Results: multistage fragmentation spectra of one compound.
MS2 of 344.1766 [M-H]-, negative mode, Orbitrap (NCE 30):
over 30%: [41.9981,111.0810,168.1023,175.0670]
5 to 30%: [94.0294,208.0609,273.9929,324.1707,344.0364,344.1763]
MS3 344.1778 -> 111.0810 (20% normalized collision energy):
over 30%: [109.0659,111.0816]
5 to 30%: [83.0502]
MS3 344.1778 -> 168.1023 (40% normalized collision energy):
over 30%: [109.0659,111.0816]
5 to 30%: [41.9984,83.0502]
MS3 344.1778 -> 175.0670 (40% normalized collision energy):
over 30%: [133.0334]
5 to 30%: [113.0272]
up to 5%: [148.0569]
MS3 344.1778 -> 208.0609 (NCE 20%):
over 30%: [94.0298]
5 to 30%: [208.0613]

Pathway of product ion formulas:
C19H23FN3O2- -(C12H12FN3O)-> C7H11O-
C19H23FN3O2- -(C10H9FN2)-> C9H14NO2-
C19H23FN3O2- -(C9H15NO2)-> C10H8FN2-
Q: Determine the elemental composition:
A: C19H24FN3O2
Q: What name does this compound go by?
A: 2-fluoro-N-[(2-hydroxy-1-methylcyclohexyl)methyl]-5-(1-methyl-1H-pyrazol-4-yl)benzamide
Q: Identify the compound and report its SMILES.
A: c1(F)ccc(-c2cnn(C)c2)cc1C(=O)NCC1(C)CCCCC1O
